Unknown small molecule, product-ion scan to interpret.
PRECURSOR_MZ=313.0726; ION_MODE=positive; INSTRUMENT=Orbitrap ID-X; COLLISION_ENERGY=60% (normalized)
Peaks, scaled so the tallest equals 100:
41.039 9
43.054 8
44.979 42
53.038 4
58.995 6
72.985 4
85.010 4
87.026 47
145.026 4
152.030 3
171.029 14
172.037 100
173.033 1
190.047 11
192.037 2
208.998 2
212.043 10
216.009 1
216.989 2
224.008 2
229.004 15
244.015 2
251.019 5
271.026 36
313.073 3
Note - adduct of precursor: [M+H]+. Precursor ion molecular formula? C13H12F3N4S+. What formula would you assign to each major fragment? 271.026 C10H6F3N4S+; 43.054 C3H7+; 41.039 C3H5+. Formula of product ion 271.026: C10H6F3N4S+. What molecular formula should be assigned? C13H11F3N4S. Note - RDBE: 9. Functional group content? benzene ring; trifluoromethyl. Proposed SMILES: CCCc1nn2c(-c3cccc(C(F)(F)F)c3)nnc2s1.
